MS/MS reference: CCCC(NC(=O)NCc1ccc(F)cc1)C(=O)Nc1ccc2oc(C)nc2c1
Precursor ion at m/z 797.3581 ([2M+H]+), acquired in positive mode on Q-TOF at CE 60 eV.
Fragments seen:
ProductMz | INTENSITY | label
:--- | :--- | :---
72.0811 | 76 | C4H10N+
149.0713 | 100 | C8H9N2O+
223.1244 | 22 | C12H16FN2O+
248.1402 | 17 | 
251.1187 | 7 | C13H16FN2O2+
Ion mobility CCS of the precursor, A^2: 274.8
